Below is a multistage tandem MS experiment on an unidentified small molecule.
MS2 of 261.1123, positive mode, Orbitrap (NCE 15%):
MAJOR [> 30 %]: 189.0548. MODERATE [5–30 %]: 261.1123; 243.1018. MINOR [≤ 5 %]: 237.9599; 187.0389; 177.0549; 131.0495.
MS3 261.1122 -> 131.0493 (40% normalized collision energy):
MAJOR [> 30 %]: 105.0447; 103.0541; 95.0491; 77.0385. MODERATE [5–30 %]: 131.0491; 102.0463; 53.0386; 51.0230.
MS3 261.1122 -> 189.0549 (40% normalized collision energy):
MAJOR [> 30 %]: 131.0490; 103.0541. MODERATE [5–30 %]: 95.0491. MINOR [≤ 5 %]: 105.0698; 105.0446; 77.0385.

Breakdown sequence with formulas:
C15H17O4+ -(C6H10O3)-> C9H7O+
C15H17O4+ -(C4H8O)-> C11H9O3+
{"adduct": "[M+H-H2O]+", "formula": "C15H18O5", "class": "Phenylpropanoids and polyketides / Coumarins and derivatives", "smiles": "COc1ccc2ccc(=O)oc2c1CC(O)C(C)(C)O", "name": "Meranzin"}
